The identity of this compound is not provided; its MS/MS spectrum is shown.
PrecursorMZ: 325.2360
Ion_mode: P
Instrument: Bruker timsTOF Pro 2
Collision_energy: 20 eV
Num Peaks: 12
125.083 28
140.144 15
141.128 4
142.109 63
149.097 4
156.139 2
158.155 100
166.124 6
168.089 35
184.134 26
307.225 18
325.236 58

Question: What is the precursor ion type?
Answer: [M+H]+
Question: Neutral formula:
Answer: C15H28N6O2
Question: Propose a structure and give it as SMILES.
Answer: CC(C)CC1(CO)CCCN1C(=O)NCc1nnc(N(C)C)[nH]1
